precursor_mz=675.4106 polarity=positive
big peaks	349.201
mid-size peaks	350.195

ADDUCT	[2M+Na]+
NEUTRAL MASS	326.2107
FORMULA	C19H26N4O
PRECURSOR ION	C38H52N8NaO2+
RDBE	9
INSTRUMENT	Bruker timsTOF Pro 2
COLLISION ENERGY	60 eV
CCS	253.1
